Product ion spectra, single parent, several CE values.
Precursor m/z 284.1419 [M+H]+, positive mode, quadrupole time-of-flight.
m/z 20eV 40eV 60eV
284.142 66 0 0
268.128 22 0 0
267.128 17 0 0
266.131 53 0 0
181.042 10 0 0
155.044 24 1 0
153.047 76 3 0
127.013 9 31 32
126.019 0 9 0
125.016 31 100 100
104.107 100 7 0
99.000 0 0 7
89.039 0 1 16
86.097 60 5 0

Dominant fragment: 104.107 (C5H14NO+) at low energy, 125.016 (C7H6Cl+) at high energy.
{"fragments": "266.131 C15H21ClNO+, 153.047 C9H10Cl+, 125.016 C7H6Cl+, 104.107 C5H14NO+, 89.039 C7H5+, 86.097 C5H12N+", "formula": "C15H22ClNO2", "smiles": "CC(Cc1cccc(Cl)c1)C(=O)NCC(C)(C)CO"}
